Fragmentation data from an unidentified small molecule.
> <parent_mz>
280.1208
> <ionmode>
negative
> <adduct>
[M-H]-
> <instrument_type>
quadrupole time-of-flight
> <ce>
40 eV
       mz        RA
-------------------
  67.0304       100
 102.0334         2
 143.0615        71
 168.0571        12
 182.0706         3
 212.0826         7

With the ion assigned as [M-H]-, the free molecule has mass 280.1208 + 1.0073 = 281.1281.
Even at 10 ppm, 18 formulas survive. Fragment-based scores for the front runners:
C15H15N5O +1.5 ppm, 100%
C12H16FN5O2 -2.6 ppm, 95%
C8H20N5O4P +9.9 ppm, 99%
C15H15N5O accounts for the largest share of fragment intensity and is selected (+1.5 ppm, RDBE 11).
The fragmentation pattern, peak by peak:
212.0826 C12H10N3O-, loss of C3H4N2
168.0571 C10H6N3-, loss of C5H8N2O
143.0615 C9H7N2-, loss of C6H7N3O
67.0304 C3H3N2-, loss of C12H11N3O
Substructure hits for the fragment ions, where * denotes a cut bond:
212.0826 *CCNC(=O)c1cc(-c2ccccc2)[nH]n1
143.0615 *c1cc(-c2ccccc2)[nH]n1
67.0304 *n1ccnc1
Annotated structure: N-[2-(1H-imidazol-1-yl)ethyl]-5-phenyl-1H-pyrazole-3-carboxamide (C15H15N5O), O=C(NCCn1ccnc1)c1cc(-c2ccccc2)[nH]n1
